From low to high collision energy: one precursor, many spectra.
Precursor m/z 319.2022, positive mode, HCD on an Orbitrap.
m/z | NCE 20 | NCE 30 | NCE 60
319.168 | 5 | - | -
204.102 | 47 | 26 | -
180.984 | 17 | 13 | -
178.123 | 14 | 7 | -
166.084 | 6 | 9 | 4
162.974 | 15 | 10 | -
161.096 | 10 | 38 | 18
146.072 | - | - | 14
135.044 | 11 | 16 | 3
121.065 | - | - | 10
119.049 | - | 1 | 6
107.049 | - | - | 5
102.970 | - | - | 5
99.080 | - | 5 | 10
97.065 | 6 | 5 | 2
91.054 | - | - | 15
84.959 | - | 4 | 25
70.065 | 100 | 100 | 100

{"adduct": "[M+H]+", "fragments": "204.102 C12H14NO2+; 178.123 C11H16NO+; 161.096 C11H13O+; 146.072 C10H10O+; 91.054 C7H7+; 70.065 C4H8N+", "formula": "C18H26N2O3", "smiles": "COc1ccc(C2CCCN2C(=O)NCC2CCOCC2)cc1"}
